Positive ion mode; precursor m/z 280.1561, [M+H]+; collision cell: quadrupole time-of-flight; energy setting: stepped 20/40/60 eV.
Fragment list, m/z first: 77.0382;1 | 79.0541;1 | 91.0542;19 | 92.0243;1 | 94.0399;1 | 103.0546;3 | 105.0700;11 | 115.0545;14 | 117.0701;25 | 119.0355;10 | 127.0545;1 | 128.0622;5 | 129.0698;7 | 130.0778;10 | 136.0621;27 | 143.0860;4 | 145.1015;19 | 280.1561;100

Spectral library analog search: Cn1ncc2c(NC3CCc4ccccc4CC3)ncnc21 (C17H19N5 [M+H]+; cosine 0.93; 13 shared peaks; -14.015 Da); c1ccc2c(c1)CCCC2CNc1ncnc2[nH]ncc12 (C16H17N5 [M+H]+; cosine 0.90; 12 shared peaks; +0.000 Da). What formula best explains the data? C16H17N5. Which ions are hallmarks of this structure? 136.0621 = protonated adenine; 91.0542 = benzyl/tropylium. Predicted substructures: benzene ring; imidazole; pyrimidine. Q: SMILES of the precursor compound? c1ccc2c(c1)CCC(CNc1ncnc3nc[nH]c13)C2. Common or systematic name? N-[(1,2,3,4-tetrahydronaphthalen-2-yl)methyl]-7H-purin-6-amine.
